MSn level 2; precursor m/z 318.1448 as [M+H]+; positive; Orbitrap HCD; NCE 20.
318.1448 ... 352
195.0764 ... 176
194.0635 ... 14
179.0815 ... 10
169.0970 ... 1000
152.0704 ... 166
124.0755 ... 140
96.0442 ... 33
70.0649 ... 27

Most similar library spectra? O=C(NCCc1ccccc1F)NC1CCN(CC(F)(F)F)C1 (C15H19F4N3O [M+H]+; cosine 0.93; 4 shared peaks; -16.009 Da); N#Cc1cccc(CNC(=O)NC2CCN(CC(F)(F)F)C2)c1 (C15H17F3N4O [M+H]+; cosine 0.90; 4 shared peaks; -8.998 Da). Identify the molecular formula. C16H19N3O4. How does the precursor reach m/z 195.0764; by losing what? C7H9NO. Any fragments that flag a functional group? 70.0649 = pyrrolinium (proline/pyrrolidine immonium). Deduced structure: c1cc(OC)ccc1NC(=O)N1CC(CN2C(=O)CCC2=O)C1.
